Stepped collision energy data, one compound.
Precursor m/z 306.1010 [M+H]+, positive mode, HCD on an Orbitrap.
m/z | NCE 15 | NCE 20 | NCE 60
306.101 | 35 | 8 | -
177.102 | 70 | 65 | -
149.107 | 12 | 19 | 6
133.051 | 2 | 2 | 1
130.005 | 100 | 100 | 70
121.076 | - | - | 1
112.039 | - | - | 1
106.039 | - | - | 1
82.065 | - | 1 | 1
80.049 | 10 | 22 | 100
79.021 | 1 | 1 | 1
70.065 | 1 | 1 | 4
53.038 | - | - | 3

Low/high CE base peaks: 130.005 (C5H5ClNO+) / 80.049 (C5H6N+).
What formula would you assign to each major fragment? 177.102 C10H13N2O+; 149.107 C9H13N2+; 130.005 C5H5ClNO+; 80.049 C5H6N+. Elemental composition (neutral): C15H16ClN3O2. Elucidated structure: O=C(Cn1cccc1)N1CCC(Oc2ccncc2Cl)C1.
